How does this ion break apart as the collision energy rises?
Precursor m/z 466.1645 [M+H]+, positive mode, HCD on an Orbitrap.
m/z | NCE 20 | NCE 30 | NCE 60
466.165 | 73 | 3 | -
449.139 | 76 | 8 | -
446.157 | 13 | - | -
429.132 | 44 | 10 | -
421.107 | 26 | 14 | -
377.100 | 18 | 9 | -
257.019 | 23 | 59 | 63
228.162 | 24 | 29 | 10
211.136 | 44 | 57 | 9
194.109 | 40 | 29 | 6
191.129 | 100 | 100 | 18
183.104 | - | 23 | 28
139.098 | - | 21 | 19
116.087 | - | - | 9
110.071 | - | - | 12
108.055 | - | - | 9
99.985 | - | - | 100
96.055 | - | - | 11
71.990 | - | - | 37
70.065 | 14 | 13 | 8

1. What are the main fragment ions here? 449.139 C20H20F3N6OS+; 446.157 C20H22F2N7OS+; 429.132 C20H19F2N6OS+; 421.107 C18H16F3N6OS+; 377.100 C16H15F2N6OS+; 228.162 C10H19FN5+; 211.136 C10H16FN4+; 194.109 C10H13FN3+
2. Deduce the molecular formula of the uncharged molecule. C20H22F3N7OS
3. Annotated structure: Cn1ncc(NC(=O)c2nc(-c3c(F)cccc3F)sc2N)c1N1CCC(N)C(F)CC1
